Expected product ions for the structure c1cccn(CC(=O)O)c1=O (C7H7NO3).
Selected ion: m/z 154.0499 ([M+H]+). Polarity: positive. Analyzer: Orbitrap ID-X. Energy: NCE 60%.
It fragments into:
x=51.023 y=2 | x=53.038 y=30 | x=78.033 y=5 [C5H4N+] | x=80.049 y=100 [C5H6N+]
x=96.044 y=20 [C5H6NO+]
